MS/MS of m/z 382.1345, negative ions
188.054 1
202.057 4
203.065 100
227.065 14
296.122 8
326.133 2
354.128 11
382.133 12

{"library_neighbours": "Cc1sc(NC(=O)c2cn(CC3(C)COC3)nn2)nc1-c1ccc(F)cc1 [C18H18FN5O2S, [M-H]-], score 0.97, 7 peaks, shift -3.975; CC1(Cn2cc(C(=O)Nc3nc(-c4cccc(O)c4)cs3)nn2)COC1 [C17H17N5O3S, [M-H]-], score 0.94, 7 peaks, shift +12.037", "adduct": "[M-H]-", "neutral_mass": "383.1416", "formula": "C19H21N5O2S", "precursor_ion": "C19H20N5O2S-", "smiles": "Cc1ccc(-c2csc(NC(=O)c3cn(CC4(C)COC4)nn3)n2)c(C)c1", "name": "N-[4-(2,4-dimethylphenyl)-1,3-thiazol-2-yl]-1-[(3-methyloxetan-3-yl)methyl]-1H-1,2,3-triazole-4-carboxamide", "instrument": "Bruker timsTOF Pro 2", "collision_energy": "20 eV", "ccs": "209.1"}
